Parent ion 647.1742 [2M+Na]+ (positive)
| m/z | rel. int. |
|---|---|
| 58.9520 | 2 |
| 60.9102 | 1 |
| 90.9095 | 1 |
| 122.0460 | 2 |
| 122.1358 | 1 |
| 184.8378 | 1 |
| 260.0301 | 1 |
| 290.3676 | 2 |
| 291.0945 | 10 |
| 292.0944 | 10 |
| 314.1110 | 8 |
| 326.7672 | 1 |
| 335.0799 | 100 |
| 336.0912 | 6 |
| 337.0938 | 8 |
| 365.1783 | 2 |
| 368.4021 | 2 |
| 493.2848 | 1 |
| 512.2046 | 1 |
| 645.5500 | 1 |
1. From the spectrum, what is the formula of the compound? C14H14F2N2O4
2. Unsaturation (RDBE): 8
3. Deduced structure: CC(C(=O)O)C(=O)NC1CC(=O)N(c2c(F)cccc2F)C1
4. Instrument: Bruker timsTOF Pro 2
5. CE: 20 eV
6. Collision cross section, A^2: 284.1
